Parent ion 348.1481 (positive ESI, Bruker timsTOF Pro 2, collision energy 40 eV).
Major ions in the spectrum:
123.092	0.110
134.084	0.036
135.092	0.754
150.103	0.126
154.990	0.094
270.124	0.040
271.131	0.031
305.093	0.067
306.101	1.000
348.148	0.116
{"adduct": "[M+H]+", "precursor_ion": "C18H23ClN3O2+", "fragments": "306.101 C15H17ClN3O2+, 305.093 C15H16ClN3O2+, 270.124 C15H16N3O2+, 154.990 C7H4ClO2+, 150.103 C8H12N3+, 135.092 C8H11N2+, 134.084 C8H10N2+, 123.092 C7H11N2+", "neutral_losses": "C3H6 (propene) to 306.101", "formula": "C18H22ClN3O2", "smiles": "CC(C)Oc1cccc(C(=O)NCc2cnc3n2CCCC3)c1Cl"}
